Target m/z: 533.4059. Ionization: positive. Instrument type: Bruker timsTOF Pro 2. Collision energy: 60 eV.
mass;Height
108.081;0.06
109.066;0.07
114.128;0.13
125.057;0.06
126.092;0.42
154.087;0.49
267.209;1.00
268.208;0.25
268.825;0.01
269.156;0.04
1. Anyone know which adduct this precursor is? [2M+H]+
2. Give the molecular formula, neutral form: C15H26N2O2
3. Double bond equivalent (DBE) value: 4
4. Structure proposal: CC1(C)CCN(C(=O)C23CNCC2CCOC3)CC1
